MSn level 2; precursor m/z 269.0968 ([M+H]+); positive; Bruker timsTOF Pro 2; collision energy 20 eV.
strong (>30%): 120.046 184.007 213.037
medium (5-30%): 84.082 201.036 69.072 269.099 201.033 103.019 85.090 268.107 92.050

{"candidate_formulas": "C9H14F6O2 (-1.0 ppm), C10H21O4PS (-1.1 ppm), C17H13FO2 (-1.6 ppm), C12H16N2O3S (+5.1 ppm); 29 CHNOPSFCl formulas within 10 ppm", "formula": "C12H16N2O3S", "fragments": "213.037 C8H9N2O3S+, 184.007 C7H6NO3S+, 120.046 C7H6NO+, 103.019 C7H3O+, 92.050 C6H6N+, 85.090 C5H11N+, 84.082 C5H10N+, 69.072 C5H9+", "smiles": "CC1CC1CNS(=O)(=O)c1cccc(C(N)=O)c1"}
